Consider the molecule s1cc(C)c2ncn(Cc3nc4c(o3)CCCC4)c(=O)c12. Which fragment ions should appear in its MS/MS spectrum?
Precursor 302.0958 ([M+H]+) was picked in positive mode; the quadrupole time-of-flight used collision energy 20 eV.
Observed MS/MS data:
large (over 30%) | 136.0763
medium (5 to 30%) | 167.0277,302.0965
Ion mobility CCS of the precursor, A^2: 171.2
